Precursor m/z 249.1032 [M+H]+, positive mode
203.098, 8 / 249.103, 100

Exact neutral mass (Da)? 248.0961
Molecular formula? C13H13FN2O2
Rings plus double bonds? 8
Substructures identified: carboxylic acid; benzene ring; pyrazole; aryl fluoride
Inferred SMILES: Cc1nn(-c2ccccc2F)c(C)c1CC(=O)O
Which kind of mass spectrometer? Orbitrap ID-X
Which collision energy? 20% (normalized)
